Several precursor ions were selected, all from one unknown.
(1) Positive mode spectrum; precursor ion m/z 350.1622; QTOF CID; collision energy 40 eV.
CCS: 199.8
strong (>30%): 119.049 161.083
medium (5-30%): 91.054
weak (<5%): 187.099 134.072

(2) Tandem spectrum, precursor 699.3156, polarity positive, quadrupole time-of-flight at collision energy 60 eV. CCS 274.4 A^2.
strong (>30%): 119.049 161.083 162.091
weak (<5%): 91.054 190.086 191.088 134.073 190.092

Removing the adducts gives 349.1549 from 350.1622 as [M+H]+, 349.1542 from 699.3156 as [2M+H]+.
FORMULA: C19H19N5O2
FRAGMENTS: from the [M+H]+ precursor, 187.099 C10H11N4+, 161.083 C8H9N4+, 119.049 C8H7O+, 91.054 C7H7+
SMILES: Cc1cccc(C(=O)NC(C)C(=O)Nc2ccc(-c3nnc[nH]3)cc2)c1
